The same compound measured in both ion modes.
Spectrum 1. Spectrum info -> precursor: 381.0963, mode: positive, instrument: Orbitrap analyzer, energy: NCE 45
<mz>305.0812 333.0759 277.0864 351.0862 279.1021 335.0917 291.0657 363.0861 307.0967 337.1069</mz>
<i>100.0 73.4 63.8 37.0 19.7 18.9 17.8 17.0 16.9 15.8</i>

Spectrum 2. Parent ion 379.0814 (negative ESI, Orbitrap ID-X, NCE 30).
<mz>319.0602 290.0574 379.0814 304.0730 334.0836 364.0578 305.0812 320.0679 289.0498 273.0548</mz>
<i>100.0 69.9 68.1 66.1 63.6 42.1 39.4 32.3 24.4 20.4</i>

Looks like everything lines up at 380.0890 from 381.0963 as [M+H]+; 380.0887 from 379.0814 as [M-H]- neutral.
1. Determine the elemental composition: C21H16O7
2. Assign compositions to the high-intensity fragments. from the [M+H]+ precursor, 351.0862 C20H15O6+, 333.0759 C20H13O5+, 305.0812 C19H13O4+, 279.1021 C18H15O3+, 277.0864 C18H13O3+
3. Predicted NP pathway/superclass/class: Shikimates and Phenylpropanoids > Lignans
4. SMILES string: COc1cc2c(O)c3c(c(-c4ccc5c(c4)OCO5)c2cc1OC)C(=O)OC3
5. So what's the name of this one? Diphyllin
